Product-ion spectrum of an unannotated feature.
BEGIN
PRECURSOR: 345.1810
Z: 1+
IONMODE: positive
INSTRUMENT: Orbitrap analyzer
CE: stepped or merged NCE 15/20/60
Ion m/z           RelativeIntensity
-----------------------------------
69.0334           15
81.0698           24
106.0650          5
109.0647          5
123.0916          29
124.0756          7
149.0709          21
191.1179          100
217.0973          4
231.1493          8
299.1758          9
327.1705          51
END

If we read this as [M+H]+, the neutral should be 345.1810 - 1.0073 = 344.1737 Da.
Within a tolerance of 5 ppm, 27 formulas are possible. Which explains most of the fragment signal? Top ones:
C19H24N2O4 +0.3 ppm, 100%
C17H26F2N2OS +1.0 ppm, 95%
C12H24N8O2S -1.7 ppm, 95%
C16H25FN2O5 -3.0 ppm, 77%
m/z 231.1493 fits C14H19N2O+ from C19H24N2O4 but has no sub-formula in C12H24N8O2S.
Scoring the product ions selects C19H24N2O4 (mass error +0.3 ppm, RDBE 9).
Fragment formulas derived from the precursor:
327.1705 C19H23N2O3+, loss of water (H2O)
191.1179 C11H15N2O+, loss of C8H10O3
149.0709 C8H9N2O+, loss of C11H16O3
123.0916 C7H11N2+, loss of C12H14O4
81.0698 C6H9+, loss of C13H16N2O4
The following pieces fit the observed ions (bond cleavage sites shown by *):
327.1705 *C(=O)C1CCCCC1C(=O)Nc1cccc(NC(=O)C2CC2)c1C
191.1179 *Nc1cccc(NC(=O)C2CC2)c1C
123.0916 *Nc1cccc(N*)c1C
81.0698 *C1CCCCC1*
Identified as Cc1c(NC(=O)C2CC2)cccc1NC(=O)C1CCCCC1C(=O)O (molecular formula C19H24N2O4).
